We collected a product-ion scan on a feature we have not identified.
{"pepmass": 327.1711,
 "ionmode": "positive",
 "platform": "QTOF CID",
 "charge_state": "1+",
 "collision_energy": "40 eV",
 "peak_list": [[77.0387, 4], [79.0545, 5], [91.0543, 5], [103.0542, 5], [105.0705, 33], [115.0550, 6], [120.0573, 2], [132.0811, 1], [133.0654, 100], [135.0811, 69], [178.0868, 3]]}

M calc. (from [M+H]+): 327.1711 - 1.0073 = 326.1638 Da
Q: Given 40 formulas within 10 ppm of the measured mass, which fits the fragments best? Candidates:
C12H22N8OS +0.3 ppm, 100%
C16H23FN2O4 -1.1 ppm, 100%
C19H22N2O3 +2.4 ppm, 100%
NOTE: C19H22N2O3 and C12H22N8OS tie on coverage -> reporting C19H22N2O3 (+2.4 ppm, RDBE 10)
How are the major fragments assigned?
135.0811 C9H11O+, loss of C10H12N2O2
133.0654 C9H9O+, loss of C10H14N2O2
115.0550 C9H7+, loss of C10H16N2O3
105.0705 C8H9+, loss of C11H14N2O3
103.0542 C8H7+, loss of C11H16N2O3
Portions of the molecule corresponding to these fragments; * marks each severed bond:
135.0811 *CCc1ccccc1OC
133.0654 *C1c2ccccc2CC1O
115.0550 *C1Cc2ccccc2C1*
105.0705 *CCc1ccccc1*
Answer: C19H22N2O3, COc1ccccc1CCNC(=O)NC1c2ccccc2CC1O
